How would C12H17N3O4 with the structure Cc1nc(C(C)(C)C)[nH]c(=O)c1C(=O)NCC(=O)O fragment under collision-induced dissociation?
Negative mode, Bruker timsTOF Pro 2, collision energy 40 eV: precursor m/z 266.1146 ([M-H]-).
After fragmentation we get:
109.041 6 C5H5N2O-
122.050 10
123.056 11
149.072 6 C8H9N2O-
165.104 100 C9H13N2O-
191.083 17 C10H11N2O2-
222.126 16 C11H16N3O2-
CCS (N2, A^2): 163.6
